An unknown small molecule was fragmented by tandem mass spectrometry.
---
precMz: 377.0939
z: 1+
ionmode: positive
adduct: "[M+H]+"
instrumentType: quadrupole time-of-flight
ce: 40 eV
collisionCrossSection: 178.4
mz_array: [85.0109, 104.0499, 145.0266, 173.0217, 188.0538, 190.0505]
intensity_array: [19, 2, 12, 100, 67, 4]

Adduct [M+H]+ -> M = 377.0939 - 1.0073 = 376.0866 Da
At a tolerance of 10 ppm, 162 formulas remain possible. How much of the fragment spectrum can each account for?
C18H14F2N2O5 -1.2 ppm, 100%
C13H14F6N2O4 +2.3 ppm, 100%
C13H20N4O5S2 -2.4 ppm, 100%
C19H15F3N2OS +2.4 ppm, 100%
Explained-intensity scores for C19H15F3N2OS and C18H14F2N2O5 are indistinguishable; the molecular formula is C19H15F3N2OS (+2.4 ppm, RDBE 12).
Formulas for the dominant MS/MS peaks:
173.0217 C8H4F3O+, loss of C11H12N2S
145.0266 C7H4F3+, loss of C12H12N2OS
Substructure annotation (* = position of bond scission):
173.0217 *C(=O)c1ccccc1C(F)(F)F
145.0266 *c1ccccc1C(F)(F)F
All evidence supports C19H15F3N2OS with the connectivity O=C(NCCc1csc(-c2ccccc2)n1)c1ccccc1C(F)(F)F.
